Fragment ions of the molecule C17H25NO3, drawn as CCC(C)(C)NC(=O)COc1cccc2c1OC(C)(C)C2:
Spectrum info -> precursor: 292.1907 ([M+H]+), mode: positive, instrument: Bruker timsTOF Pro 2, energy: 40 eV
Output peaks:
# Major (30-100%)
135.0445
# Moderate (5-30%)
177.0914 149.0601 147.0810 119.0860 91.0546
# Minor (0-5%)
164.0831 159.0810 123.0444 107.0493
CCS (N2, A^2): 173.0
